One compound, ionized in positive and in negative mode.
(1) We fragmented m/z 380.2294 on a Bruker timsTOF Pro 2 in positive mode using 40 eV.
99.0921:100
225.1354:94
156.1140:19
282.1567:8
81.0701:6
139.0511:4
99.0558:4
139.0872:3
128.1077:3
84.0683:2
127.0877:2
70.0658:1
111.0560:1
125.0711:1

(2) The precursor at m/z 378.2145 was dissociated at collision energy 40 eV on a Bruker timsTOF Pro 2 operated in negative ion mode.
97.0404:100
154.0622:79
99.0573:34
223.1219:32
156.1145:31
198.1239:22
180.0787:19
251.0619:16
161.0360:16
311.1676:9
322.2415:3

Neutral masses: 379.2221 from 380.2294 as [M+H]+, 379.2218 from 378.2145 as [M-H]-.
Q: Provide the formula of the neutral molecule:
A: C18H29N5O4
Q: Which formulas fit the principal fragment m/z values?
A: from the [M+H]+ precursor, 282.1567 C12H20N5O3+, 225.1354 C10H17N4O2+, 156.1140 C7H14N3O+, 99.0921 C5H11N2+, 81.0701 C6H9+
Q: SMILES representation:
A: Cc1cc(NC(=O)CN2CCN(C(=O)CNC(=O)CCC(C)C)CC2)no1
